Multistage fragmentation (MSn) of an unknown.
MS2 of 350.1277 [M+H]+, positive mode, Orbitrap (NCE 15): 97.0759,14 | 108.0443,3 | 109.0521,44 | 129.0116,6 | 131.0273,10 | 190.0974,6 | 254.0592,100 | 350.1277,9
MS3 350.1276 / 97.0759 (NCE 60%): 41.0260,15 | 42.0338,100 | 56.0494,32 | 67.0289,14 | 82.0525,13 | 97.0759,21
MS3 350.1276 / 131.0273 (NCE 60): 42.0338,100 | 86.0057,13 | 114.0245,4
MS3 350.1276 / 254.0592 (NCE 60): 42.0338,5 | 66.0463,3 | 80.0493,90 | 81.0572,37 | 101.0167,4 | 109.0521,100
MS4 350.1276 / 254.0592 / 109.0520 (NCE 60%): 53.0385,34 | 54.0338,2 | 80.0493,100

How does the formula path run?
C15H20N5O3S+, minus C10H11N3O3S gives C5H9N2+
C15H20N5O3S+, minus C5H8N2 gives C10H12N3O3S+, minus C4H5N2O2S gives C6H7NO+
Elemental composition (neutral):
C15H19N5O3S
Structural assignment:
Cc1cc(C)n(C(CNS(=O)(=O)c2cn(C)cn2)c2ccco2)n1
